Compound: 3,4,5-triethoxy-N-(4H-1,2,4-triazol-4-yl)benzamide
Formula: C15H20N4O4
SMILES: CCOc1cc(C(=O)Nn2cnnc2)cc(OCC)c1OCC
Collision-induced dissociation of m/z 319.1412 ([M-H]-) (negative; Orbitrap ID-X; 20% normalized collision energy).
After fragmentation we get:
+ up to 5%: 261.063 | ++ 5 to 30%: 68.025 69.020 290.102 | +++ over 30%: 319.141
